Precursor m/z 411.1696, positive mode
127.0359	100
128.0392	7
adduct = [M+H]+
candidate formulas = C21H23ClN6O (+0.3 ppm), C21H22F4N2O2 (+1.4 ppm), C18H24ClFN6O2 (-2.5 ppm), C17H29F2N2O3PS (+4.6 ppm), C14H27F4N2O5P (+7.2 ppm); 148 CHNOPSFCl formulas within 10 ppm
formula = C21H22F4N2O2
fragments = 127.0359 C7H5F2+
smiles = N(Cc1ccc(F)cc1F)C(=O)C(C)(C)CCC(=O)NCc1ccc(F)cc1F
instrument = Bruker timsTOF Pro 2
collision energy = 60 eV
ccs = 200.2
